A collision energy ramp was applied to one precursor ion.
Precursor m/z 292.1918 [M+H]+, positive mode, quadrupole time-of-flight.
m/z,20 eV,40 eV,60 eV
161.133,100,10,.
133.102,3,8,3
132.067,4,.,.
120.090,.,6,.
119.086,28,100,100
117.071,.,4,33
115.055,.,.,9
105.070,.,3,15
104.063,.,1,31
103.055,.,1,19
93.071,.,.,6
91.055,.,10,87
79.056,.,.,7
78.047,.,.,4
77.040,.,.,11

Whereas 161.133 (C12H17+) is the most intense fragment under gentle conditions, 119.086 (C9H11+) prevails under harsh ones.
FORMULA: C17H25NO3
SMILES: CCc1ccc(C(NC(=O)C2COCCO2)C(C)C)cc1
